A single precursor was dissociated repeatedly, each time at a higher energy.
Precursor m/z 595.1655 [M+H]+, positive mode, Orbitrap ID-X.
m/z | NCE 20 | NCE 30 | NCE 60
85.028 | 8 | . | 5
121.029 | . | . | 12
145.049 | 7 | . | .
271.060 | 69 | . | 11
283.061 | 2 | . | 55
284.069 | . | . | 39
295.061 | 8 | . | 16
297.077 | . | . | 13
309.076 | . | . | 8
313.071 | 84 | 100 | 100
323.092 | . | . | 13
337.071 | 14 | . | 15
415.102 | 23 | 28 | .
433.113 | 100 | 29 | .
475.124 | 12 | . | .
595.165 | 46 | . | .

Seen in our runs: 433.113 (C21H21O10+) tops the low-energy scan, 313.071 (C17H13O6+) tops the high-energy scan.
{"fragments": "475.124 C23H23O11+, 433.113 C21H21O10+, 415.102 C21H19O9+, 337.071 C19H13O6+, 313.071 C17H13O6+, 297.077 C17H13O5+, 295.061 C17H11O5+, 284.069 C16H12O5+", "formula": "C27H30O15", "class": "Flavonoids / Flavonoid glycosides", "smiles": "O=c1cc(-c2ccc(O)cc2)oc2c(C3OC(CO)C(O)C(O)C3OC3OC(CO)C(O)C(O)C3O)c(O)cc(O)c12"}
